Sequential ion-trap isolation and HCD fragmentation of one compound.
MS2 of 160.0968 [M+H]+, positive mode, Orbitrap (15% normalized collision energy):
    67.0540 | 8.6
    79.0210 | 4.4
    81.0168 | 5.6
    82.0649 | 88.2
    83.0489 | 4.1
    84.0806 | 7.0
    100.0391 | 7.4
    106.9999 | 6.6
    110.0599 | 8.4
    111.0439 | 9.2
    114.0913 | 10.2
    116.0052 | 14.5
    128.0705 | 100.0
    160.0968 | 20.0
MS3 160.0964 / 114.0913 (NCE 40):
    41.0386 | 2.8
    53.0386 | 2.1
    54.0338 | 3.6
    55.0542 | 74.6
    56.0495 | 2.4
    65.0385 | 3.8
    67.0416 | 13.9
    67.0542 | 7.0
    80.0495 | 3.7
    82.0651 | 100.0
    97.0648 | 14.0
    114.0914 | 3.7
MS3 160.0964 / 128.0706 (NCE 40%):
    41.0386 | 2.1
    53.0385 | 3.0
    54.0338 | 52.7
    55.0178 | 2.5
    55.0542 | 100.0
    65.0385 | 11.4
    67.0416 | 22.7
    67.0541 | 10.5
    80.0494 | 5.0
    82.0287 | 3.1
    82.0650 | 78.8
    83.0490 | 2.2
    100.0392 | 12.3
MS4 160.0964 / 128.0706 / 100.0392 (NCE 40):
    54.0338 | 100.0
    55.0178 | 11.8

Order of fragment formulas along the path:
C7H14NO3+, minus CH2O2 gives C6H12NO+
C7H14NO3+, minus CH4O gives C6H10NO2+, minus C2H4 gives C4H6NO2+
{"formula": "C7H13NO3", "smiles": "COC1(C(N)C(=O)O)CCC1"}
